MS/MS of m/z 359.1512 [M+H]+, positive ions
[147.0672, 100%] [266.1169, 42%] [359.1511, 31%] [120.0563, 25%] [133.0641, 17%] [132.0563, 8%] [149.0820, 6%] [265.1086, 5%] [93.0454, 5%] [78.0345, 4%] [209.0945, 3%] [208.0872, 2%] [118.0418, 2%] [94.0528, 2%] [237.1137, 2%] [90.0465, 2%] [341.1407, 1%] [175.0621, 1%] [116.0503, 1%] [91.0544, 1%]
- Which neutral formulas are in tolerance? C21H18N4O2 (+2.6 ppm), C12H25Cl2FN6O (-3.3 ppm), C16H18F4N4O (+6.3 ppm); 76 CHNOPSFCl formulas within 10 ppm
- Formula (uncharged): C21H18N4O2
- What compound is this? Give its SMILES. O=C(NCc1nnc2ccccn12)C(Oc1ccccc1)c1ccccc1
- MS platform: Bruker timsTOF Pro 2
- Energy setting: stepped 20/40/60 eV
- CCS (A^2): 187.2
